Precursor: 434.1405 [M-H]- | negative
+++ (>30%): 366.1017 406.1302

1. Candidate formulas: C21H21N7O2S (+0.1 ppm), C14H26F4N5O2PS (-0.7 ppm), C14H25ClF3N5O5 (-4.3 ppm); 93 CHNOPSFCl formulas within 5 ppm
2. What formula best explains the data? C21H21N7O2S
3. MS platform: Orbitrap ID-X
4. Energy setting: NCE 15
